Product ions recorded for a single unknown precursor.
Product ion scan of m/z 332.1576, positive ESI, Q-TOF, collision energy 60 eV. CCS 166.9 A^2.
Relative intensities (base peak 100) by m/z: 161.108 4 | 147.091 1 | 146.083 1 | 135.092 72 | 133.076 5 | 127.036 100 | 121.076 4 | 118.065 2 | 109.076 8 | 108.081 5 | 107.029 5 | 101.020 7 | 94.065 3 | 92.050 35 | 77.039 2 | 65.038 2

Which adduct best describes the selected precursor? [M+H]+
Elemental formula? C18H19F2N3O
Structure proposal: O=C(Cc1ccc(F)c(F)c1)N1CCN(c2cc(C)ccn2)CC1
